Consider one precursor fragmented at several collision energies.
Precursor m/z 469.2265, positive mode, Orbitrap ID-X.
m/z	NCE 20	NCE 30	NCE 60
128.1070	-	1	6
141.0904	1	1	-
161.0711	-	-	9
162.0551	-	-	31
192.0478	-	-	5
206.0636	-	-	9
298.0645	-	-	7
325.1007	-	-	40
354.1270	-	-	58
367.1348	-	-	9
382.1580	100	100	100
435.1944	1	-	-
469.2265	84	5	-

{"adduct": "[M+H]+", "fragments": "382.1580 C21H24N3O2S+, 354.1270 C19H20N3O2S+, 325.1007 C18H17N2O2S+", "formula": "C25H32N4O3S", "smiles": "COc1ccc(-n2c(NCCCN3CCOCC3)nc3sc4c(c3c2=O)CCCCC4)cc1"}
